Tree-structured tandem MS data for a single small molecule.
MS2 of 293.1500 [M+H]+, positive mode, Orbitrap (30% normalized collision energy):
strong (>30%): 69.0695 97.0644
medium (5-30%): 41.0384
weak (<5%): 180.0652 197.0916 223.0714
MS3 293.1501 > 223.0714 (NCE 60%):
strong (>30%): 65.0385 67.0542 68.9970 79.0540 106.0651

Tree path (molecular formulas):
C15H21N2O4+ -(C5H10)-> C10H11N2O4+
Provide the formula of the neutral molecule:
C15H20N2O4
Tentative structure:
CCC1(C(=O)N2CCC(c3cc(C(=O)O)on3)CC2)CC1
